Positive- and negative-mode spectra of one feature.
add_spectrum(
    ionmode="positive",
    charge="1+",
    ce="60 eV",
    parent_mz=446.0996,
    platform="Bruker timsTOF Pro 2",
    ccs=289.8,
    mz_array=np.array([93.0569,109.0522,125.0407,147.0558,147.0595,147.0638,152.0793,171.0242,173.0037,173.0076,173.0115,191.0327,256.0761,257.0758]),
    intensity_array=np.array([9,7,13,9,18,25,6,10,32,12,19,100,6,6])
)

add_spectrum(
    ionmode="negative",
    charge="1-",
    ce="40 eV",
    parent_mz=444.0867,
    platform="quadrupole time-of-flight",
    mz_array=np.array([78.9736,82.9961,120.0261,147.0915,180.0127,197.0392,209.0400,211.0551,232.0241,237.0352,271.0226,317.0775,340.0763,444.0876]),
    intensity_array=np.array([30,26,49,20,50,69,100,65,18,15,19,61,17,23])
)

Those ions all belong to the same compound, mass 445.0923 from 446.0996 as [M+H]+, 445.0940 from 444.0867 as [M-H]-.
Formula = C21H20FN3O3S2
Fragments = from the [M+H]+ precursor, 191.0327 C11H8FS+
Smiles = NS(=O)(=O)c1ccc2c(c1)CCN2CC(=O)NC(c1ccc(F)cc1)c1cccs1
